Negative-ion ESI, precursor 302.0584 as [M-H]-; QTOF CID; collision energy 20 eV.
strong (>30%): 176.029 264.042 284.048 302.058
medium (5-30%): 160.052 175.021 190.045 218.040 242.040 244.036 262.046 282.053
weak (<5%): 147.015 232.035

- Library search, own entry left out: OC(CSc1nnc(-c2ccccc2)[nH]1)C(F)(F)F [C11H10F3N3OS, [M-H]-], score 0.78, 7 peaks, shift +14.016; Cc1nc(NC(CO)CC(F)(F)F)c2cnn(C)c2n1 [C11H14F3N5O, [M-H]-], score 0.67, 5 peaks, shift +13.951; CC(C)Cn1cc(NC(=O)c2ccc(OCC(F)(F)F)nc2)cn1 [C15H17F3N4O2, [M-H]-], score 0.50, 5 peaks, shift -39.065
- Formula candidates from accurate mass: C12H12F3N3OS (+1.2 ppm), C14H13N3O3S (-6.9 ppm), C8H15ClFN3O6 (+7.7 ppm); 56 CHNOPSFCl formulas within 10 ppm
- From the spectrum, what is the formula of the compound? C12H12F3N3OS
- Anyone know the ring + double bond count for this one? 7
- Functional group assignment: alcohol, thioether, benzene ring, trifluoromethyl
- SMILES: OC(CSc1nnc(-c2ccccc2)[nH]1)CC(F)(F)F
- Identify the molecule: 4,4,4-trifluoro-1-[(5-phenyl-4H-1,2,4-triazol-3-yl)sulfanyl]butan-2-ol
